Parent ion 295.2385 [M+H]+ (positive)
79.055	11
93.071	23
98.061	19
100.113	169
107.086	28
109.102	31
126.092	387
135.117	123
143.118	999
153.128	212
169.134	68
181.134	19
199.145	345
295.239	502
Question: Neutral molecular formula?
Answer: C17H30N2O2
Question: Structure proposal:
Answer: C=C(C)CN(CC)C(=O)NC1CCOC2(CCCCC2)C1
Question: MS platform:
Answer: Bruker timsTOF Pro 2
Question: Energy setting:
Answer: 20 eV
Question: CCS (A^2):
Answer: 171.1
